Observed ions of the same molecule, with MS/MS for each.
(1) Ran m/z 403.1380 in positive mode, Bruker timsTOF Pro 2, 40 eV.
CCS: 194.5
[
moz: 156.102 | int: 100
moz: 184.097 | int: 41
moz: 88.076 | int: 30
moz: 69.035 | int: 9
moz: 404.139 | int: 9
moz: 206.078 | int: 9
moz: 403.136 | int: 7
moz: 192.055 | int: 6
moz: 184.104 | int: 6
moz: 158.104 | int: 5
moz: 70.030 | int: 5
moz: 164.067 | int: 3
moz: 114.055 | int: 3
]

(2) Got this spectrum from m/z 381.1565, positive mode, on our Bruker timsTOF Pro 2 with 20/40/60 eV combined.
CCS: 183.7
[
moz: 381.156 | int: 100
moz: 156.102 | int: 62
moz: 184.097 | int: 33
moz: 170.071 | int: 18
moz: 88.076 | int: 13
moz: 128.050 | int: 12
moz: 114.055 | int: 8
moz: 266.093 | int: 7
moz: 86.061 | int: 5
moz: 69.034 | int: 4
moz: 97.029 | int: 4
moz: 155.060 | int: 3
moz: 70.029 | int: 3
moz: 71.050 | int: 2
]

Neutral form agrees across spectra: 380.1488 from 403.1380 as [M+Na]+, 380.1492 from 381.1565 as [M+H]+.
FORMULA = C20H20N4O4
FRAGMENTS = from the [M+H]+ precursor, 184.097 C9H14NO3+; 170.071 C10H8N3+; 156.102 C8H14NO2+; 128.050 C9H6N+; 88.076 C4H10NO+
SMILES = O=C(C1CCC(c2nc(-c3nccc4ccccc34)no2)O1)N1CCOCC1
